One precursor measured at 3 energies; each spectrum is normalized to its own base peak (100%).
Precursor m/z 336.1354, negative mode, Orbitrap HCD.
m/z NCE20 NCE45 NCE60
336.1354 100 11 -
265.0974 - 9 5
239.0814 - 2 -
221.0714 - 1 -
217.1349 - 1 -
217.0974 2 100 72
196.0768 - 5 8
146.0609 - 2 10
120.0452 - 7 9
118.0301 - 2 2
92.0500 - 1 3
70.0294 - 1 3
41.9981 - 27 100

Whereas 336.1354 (C19H18N3O3-) is the most intense fragment under gentle conditions, 41.9981 (CNO-) prevails under harsh ones.
ADDUCT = [M-H]-
FORMULA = C19H19N3O3
SMILES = O=C1CCN(C(=O)c2ccc(C(=O)Nc3ccccc3)cc2)CCN1
